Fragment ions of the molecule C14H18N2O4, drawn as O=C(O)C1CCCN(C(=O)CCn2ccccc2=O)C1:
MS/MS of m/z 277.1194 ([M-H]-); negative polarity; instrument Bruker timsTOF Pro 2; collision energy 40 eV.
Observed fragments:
94.030 [100]
128.072 [6]
138.093 [29]
182.083 [3]
CCS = 173.3
